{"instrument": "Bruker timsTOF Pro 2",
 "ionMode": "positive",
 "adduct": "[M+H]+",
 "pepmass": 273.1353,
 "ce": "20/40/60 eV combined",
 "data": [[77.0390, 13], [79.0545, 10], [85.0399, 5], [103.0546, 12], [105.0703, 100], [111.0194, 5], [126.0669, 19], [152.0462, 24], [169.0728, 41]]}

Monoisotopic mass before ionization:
272.1273
Possible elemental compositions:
C6H18ClFN8O (+1.5 ppm), C14H16N4O2 (+2.6 ppm), C10H21FO7 (+3.3 ppm), C9H22FN2O4P (-7.7 ppm); 20 CHNOPSFCl formulas within 10 ppm
Molecular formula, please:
C14H16N4O2
What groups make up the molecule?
methoxy, urea, benzene ring, pyrimidine
SMILES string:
COc1cc(NC(=O)NC(C)c2ccccc2)ncn1
